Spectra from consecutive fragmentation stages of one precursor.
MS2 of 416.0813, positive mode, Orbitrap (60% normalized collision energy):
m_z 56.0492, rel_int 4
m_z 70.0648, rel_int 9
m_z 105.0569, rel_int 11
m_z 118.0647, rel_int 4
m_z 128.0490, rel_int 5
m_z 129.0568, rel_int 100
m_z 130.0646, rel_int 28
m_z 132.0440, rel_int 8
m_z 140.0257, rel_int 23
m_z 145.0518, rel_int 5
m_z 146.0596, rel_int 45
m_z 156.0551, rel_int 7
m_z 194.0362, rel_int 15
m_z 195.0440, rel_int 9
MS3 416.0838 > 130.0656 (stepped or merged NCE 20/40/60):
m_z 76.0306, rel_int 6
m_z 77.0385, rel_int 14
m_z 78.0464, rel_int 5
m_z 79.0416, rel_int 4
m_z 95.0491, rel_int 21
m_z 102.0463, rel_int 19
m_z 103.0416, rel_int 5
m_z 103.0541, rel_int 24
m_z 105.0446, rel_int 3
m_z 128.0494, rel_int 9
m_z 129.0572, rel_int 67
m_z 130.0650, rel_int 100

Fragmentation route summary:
C20H19ClN3O3S+ -(C11H11ClN2O3S)-> C9H8N+
1. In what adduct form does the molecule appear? [M+H]+
2. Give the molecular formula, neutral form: C20H18ClN3O3S
3. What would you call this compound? N-[1-(2-chlorophenyl)-2-oxopyrrolidin-3-yl]-N-methylisoquinoline-5-sulfonamide
4. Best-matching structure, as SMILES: CN(C1CCN(c2ccccc2Cl)C1=O)S(=O)(=O)c1cccc2cnccc12
